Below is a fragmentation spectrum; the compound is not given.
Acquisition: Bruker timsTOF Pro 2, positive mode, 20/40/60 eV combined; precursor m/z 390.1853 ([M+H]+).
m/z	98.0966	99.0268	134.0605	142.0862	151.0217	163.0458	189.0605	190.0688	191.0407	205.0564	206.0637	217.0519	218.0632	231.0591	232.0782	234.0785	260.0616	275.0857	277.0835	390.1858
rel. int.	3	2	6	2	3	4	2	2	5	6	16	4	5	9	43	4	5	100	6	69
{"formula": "C20H27N3O3S", "groups": "alcohol, methoxy, urea, benzene ring, piperidine, thiazole", "smiles": "n1c(-c2ccc(OC)cc2)sc(C(C)NC(=O)N2CCC(C)(O)CC2)c1C"}
